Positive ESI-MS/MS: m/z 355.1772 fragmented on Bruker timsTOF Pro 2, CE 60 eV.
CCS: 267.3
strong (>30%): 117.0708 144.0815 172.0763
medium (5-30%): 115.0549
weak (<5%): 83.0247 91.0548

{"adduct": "[M+H]+", "neutral_mass": "354.1692", "formula": "C19H22N4O3", "rdbe": "11", "smiles": "COC1CC(c2nnc(C)o2)N(C(=O)c2cc3c(C)c(C)ccc3[nH]2)C1"}
